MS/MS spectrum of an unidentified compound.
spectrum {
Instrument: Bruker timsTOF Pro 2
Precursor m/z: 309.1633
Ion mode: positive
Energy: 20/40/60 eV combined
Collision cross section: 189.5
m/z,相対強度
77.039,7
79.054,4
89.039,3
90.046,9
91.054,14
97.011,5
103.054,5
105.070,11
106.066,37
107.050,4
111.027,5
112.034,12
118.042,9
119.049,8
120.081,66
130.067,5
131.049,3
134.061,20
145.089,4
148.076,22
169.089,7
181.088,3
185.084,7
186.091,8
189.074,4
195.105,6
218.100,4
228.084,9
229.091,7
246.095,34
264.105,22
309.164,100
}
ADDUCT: [M+H]+
FORMULA: C16H24N2O2S
SMILES: CN(C)Cc1ccc(C(=O)NCC2(O)CCSCC2)cc1
